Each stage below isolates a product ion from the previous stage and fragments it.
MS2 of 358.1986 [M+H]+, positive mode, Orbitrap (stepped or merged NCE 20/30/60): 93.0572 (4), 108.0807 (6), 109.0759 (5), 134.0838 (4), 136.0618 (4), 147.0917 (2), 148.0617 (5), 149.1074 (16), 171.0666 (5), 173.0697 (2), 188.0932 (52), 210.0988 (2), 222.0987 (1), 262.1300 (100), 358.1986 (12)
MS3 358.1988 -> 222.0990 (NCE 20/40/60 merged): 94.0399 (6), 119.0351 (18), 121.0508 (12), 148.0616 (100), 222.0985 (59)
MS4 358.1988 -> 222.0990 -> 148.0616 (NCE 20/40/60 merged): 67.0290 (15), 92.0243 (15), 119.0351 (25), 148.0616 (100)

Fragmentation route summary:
C17H24N7O2+ -(C8H12N2)-> C9H12N5O2+ -(C3H6O2)-> C6H6N5+
Question: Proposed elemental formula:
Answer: C17H23N7O2
Question: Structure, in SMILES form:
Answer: [nH]1nc(C)c(C2CCCN2c2ncnc3c2ncn3C(CO)CO)c1C
